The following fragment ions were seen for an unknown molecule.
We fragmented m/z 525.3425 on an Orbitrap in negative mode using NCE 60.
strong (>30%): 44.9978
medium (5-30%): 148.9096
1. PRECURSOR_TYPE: [M+HCOO]-
2. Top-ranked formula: C28H48O6
3. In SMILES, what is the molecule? CC(C)C(C)C(O)C(O)C(C)C1CCC2C3COC(=O)C4CC(O)C(O)CC4(C)C3CCC12C
